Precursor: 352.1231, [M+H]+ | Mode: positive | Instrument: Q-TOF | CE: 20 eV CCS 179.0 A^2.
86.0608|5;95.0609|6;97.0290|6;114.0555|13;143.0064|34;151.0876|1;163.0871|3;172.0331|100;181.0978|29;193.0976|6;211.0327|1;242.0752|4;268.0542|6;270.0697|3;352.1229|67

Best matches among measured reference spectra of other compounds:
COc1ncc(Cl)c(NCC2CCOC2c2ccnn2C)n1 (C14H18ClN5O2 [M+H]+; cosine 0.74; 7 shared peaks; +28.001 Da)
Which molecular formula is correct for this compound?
C17H19ClFN3O2
Predicted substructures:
secondary amine, benzene ring, aryl fluoride, aryl chloride
Name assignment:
[(3-chloro-2-fluorophenyl)methyl]({[(2S,3S)-2-(3-cyclopropyl-1,2,4-oxadiazol-5-yl)oxolan-3-yl]methyl})amine
Structure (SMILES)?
Fc1c(Cl)cccc1CNCC1CCOC1c1nc(C2CC2)no1
